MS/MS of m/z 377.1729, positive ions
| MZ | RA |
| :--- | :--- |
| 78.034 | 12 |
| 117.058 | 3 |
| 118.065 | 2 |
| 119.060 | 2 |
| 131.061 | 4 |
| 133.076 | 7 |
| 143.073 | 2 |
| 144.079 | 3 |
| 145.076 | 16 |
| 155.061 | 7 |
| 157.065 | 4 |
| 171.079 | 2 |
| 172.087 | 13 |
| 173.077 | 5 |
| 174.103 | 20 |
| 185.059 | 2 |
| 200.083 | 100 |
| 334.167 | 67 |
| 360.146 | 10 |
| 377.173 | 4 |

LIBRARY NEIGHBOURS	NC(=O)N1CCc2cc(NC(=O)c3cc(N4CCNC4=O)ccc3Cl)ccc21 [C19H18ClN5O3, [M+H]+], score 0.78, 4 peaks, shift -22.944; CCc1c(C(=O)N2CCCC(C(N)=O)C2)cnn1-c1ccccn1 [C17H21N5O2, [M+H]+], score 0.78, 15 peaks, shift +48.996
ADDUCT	[M+H]+
NEUTRAL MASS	376.1648
CANDIDATE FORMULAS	C20H20N6O2 (+2.3 ppm), C13H29FN2O7S (-6.2 ppm), C22H29ClOS (+7.6 ppm), C25H20N4 (-8.4 ppm); 95 CHNOPSFCl formulas within 10 ppm
FORMULA	C20H20N6O2
NEUTRAL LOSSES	H3N (ammonia) to 360.146; CHNO (isocyanic acid) to 334.167
GROUPS	amide; urea; benzene ring; pyridine; pyrazole
SMILES	CCc1c(C(=O)Nc2ccc3c(c2)N(C(N)=O)CC3)cnn1-c1ccccn1
NAME	6-[5-ethyl-1-(pyridin-2-yl)-1H-pyrazole-4-amido]-2,3-dihydro-1H-indole-1-carboxamide
INSTRUMENT	Bruker timsTOF Pro 2
COLLISION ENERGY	20/40/60 eV combined
CCS	184.3
